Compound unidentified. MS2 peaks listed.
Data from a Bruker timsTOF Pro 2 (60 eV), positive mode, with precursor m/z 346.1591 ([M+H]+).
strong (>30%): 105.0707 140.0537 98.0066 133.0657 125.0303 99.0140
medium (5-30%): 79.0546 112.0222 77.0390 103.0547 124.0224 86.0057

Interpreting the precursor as [M+H]+ gives M = 346.1591 - 1.0073, i.e. 345.1518 Da.
Candidates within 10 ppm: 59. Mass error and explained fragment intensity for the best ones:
C15H24FN3O3S -1.2 ppm, 98%
C18H23N3O2S +2.1 ppm, 98%
C13H24ClN7S +4.6 ppm, 98%
Both C18H23N3O2S and C13H24ClN7S account for the product ions equally. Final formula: C18H23N3O2S (+2.1 ppm, RDBE 9).
Peak-by-peak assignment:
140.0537 C7H10NS+, loss of C11H14N2O2
133.0657 C9H9O+, loss of C9H15N3OS
125.0303 C6H7NS+, loss of C12H17N2O2
124.0224 C6H6NS+, loss of C12H18N2O2
112.0222 C5H6NS+, loss of C13H18N2O2
105.0707 C8H9+, loss of C10H15N3O2S
103.0547 C8H7+, loss of C10H17N3O2S
86.0057 C3H4NS+, loss of C15H20N2O2
77.0390 C6H5+, loss of C12H19N3O2S; phenyl
Fragment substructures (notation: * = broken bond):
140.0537 *C(C)(CC)c1nccs1
133.0657 *C(=O)c1cc(C)cc(C)c1
112.0222 *C(*)(C)c1nccs1
105.0707 *c1cc(C)cc(C)c1
Answer: C18H23N3O2S, CCC(C)(NC(=O)CNC(=O)c1cc(C)cc(C)c1)c1nccs1
